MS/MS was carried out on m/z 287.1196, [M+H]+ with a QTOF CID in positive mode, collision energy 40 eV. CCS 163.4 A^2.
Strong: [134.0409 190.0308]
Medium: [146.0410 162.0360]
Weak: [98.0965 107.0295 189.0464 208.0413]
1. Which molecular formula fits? C16H15FN2O2
2. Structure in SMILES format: O=C(c1cc2cc(F)ccc2nc1O)N1CC2CCC2C1
